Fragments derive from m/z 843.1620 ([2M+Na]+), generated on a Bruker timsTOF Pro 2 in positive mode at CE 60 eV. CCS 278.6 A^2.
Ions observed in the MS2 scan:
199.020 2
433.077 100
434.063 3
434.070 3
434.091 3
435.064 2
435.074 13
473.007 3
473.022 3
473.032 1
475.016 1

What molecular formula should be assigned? C20H18N4O2S2. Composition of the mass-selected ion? C40H36N8NaO4S4+.
